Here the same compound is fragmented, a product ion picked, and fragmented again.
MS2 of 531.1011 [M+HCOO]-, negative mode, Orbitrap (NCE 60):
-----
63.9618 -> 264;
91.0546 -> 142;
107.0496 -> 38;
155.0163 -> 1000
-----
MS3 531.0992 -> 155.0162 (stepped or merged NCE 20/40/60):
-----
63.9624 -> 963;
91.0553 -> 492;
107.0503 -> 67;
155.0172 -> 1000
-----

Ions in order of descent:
C25H24ClN2O7S- -(C18H17ClN2O5)-> C7H7O2S-
formula	C24H23ClN2O5S
smiles	Cc1ccc(S(=O)(=O)N(CC(=O)Nc2ccc3c(c2)OCCO3)Cc2ccc(Cl)cc2)cc1
